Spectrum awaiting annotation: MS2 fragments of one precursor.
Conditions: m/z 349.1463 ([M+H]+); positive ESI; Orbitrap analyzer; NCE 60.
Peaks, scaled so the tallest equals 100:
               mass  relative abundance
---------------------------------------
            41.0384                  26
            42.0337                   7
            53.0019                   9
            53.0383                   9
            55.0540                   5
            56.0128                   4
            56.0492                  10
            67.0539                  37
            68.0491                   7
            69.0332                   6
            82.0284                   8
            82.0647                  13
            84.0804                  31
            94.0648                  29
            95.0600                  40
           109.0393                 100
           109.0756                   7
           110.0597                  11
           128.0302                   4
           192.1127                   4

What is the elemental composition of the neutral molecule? C17H18F2N4O2. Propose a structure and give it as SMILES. O=C(Nc1cc(F)ccc1F)N1CCCC(c2nc(C3CC3)no2)C1.
